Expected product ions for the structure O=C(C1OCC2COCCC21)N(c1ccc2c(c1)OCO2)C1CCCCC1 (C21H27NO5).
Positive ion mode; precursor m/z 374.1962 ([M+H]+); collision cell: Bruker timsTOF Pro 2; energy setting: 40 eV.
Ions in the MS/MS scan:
mz,intensity,formula
79.055,6,C6H7+
81.071,11,C6H9+
83.050,7,C5H7O+
97.065,49,C6H9O+
109.065,10,C7H9O+
127.076,100,C7H11O2+
138.055,12,C7H8NO2+
176.035,13,C9H6NO3+
CCS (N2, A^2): 189.2
